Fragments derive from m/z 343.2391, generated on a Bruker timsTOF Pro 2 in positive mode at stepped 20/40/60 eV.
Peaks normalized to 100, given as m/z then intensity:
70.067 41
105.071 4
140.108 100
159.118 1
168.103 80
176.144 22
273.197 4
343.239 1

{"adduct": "[M+H]+", "formula": "C21H30N2O2", "smiles": "CCCC(=O)N1CCCC1C(=O)N1CCCC1Cc1ccc(C)cc1"}
